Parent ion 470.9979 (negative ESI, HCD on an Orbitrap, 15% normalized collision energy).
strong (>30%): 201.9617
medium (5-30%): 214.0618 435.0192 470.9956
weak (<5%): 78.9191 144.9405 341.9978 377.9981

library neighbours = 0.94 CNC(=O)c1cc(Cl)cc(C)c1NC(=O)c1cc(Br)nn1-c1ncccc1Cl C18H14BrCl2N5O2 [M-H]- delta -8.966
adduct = [M-H]-
formula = C19H14BrClN6O2
precursor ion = C19H13BrClN6O2-
class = Benzenoids > Benzene and substituted derivatives > Anilides
smiles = CNC(=O)c1cc(C#N)cc(C)c1NC(=O)c1cc(Br)nn1-c1ncccc1Cl
name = Cyantraniliprole
